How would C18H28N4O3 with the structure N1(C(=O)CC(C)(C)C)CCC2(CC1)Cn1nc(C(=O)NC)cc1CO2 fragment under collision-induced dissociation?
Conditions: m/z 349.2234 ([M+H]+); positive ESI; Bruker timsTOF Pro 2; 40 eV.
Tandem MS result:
220.1088[100] (C11H14N3O2+)
318.1824[73] (C17H24N3O3+)
96.0821[13] (C6H10N+)
251.1515[11] (C12H19N4O2+)
222.1248[9] (C11H16N3O2+)
202.0981[4] (C11H12N3O+)
233.1410[3] (C12H17N4O+)
147.0925[2] (C9H11N2+)
